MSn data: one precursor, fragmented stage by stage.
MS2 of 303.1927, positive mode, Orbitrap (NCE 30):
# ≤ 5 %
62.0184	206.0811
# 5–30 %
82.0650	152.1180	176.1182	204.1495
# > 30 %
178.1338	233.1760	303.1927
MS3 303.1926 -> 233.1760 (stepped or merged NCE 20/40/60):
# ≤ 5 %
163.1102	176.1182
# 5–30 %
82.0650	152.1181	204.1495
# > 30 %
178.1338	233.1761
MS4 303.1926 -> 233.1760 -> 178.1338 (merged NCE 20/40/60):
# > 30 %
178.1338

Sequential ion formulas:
C15H23N6O+ -(C2H2N2O)-> C13H21N4+ -(C3H5N)-> C10H16N3+
Determine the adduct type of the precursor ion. [M+H]+. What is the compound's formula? C15H22N6O. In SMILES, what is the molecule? CC(C)(C)c1ccc(N2CCN(Cc3ncon3)CC2)nn1.
